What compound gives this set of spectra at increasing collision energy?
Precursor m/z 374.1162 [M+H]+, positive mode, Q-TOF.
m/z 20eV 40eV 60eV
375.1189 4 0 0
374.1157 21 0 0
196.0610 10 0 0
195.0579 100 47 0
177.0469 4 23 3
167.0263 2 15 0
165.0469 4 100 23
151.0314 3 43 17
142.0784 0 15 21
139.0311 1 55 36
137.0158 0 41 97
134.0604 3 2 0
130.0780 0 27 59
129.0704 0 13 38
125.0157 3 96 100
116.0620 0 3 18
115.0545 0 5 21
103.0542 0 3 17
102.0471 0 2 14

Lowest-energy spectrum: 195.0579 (C11H12ClO+) on top. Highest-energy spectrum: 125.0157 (C7H6Cl+) on top.
Question: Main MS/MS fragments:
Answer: 195.0579 C11H12ClO+; 177.0469 C11H10Cl+; 167.0263 C9H8ClO+; 165.0469 C10H10Cl+; 151.0314 C9H8Cl+; 142.0784 C11H10+; 139.0311 C8H8Cl+; 137.0158 C8H6Cl+
Question: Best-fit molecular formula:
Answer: C20H20ClNO4
Question: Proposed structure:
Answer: O=C(O)c1ccc(CNC(=O)C2(c3ccc(Cl)cc3)CCOCC2)cc1
